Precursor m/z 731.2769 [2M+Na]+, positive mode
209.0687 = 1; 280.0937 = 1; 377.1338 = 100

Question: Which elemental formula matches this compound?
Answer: C17H18N6O3
Question: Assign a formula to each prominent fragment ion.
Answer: 377.1338 C17H18N6NaO3+
Question: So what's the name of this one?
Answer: N-methyl-N-[(3S,4S)-4-[(1-methyl-1H-pyrazol-4-yl)oxy]oxolan-3-yl]-1,2,4-benzotriazine-3-carboxamide
Question: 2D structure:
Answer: CN(C(=O)c1nnc2ccccc2n1)C1COCC1Oc1cnn(C)c1
Question: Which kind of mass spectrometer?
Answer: Bruker timsTOF Pro 2
Question: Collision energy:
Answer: stepped 20/40/60 eV
Question: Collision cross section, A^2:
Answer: 257.0
